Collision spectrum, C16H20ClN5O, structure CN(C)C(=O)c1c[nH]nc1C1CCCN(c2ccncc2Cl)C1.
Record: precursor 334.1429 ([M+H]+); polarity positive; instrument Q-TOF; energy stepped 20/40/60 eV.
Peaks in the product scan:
high: 334.144. mid: 106.066,129.022,133.077,141.022,160.088,161.072,289.086.
